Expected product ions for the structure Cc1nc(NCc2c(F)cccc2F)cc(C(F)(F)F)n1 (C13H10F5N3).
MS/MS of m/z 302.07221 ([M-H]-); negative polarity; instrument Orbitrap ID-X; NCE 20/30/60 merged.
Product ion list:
282.06567:999 93.01392:652 113.02025:619 262.05896:425 302.07217:148 242.05294:53 68.99516:40
